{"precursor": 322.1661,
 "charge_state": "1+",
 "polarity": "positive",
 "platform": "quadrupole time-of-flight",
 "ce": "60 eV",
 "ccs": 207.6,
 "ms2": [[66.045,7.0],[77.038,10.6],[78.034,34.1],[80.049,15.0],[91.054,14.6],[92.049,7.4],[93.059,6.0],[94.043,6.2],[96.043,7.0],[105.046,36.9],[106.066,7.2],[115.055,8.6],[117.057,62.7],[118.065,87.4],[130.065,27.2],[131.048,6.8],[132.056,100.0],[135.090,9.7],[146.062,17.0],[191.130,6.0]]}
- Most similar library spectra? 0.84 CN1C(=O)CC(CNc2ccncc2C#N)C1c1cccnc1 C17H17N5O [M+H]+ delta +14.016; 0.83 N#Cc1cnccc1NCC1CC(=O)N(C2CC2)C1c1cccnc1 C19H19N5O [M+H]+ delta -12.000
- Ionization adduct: [M+H]+
- Formula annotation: C18H19N5O
- formula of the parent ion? C18H20N5O+
- Annotated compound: 4-({[(2R,3S)-1-ethyl-5-oxo-2-(pyridin-3-yl)pyrrolidin-3-yl]methyl}amino)pyridine-3-carbonitrile
- Can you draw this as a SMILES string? CCN1C(=O)CC(CNc2ccncc2C#N)C1c1cccnc1
